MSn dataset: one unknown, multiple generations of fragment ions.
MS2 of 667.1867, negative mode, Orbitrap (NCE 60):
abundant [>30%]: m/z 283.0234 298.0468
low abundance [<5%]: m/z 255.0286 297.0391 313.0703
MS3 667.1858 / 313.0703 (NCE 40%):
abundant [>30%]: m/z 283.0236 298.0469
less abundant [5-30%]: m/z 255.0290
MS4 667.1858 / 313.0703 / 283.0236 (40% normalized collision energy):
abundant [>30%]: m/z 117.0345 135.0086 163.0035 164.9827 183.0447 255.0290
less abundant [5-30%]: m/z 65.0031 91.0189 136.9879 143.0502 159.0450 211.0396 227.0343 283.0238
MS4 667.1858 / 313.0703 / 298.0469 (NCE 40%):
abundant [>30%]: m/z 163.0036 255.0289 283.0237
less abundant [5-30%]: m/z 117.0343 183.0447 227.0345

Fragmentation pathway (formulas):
C30H35O17-, minus C13H22O11 gives C17H13O6-, minus C2H6 gives C15H7O6-
C30H35O17-, minus C13H22O11 gives C17H13O6-, minus CH3 gives C16H10O6-
1. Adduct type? [M+HCOO]-
2. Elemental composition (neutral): C29H34O15
3. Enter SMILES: COc1ccc(-c2cc(=O)c3c(O)c(OC)c(OC4OC(COC5OC(C)C(O)C(O)C5O)C(O)C(O)C4O)cc3o2)cc1
4. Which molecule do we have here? Pectolinarin
